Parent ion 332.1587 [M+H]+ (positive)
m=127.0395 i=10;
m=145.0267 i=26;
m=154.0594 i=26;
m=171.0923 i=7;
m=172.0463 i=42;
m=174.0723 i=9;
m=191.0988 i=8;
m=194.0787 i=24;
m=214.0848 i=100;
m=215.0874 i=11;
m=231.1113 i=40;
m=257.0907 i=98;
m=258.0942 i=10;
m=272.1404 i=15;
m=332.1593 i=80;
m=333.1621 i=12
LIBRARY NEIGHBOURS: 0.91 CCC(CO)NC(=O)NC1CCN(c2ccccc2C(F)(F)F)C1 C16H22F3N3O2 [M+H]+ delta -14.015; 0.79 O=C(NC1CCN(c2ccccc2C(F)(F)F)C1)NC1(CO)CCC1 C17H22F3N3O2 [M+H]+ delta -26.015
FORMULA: C15H20F3N3O2
SMILES: CC(O)CNC(=O)NC1CCN(c2ccccc2C(F)(F)F)C1
NAME: 3-[(2R)-2-hydroxypropyl]-1-{1-[2-(trifluoromethyl)phenyl]pyrrolidin-3-yl}urea
INSTRUMENT: Bruker timsTOF Pro 2
COLLISION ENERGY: 20/40/60 eV combined
CCS: 170.2
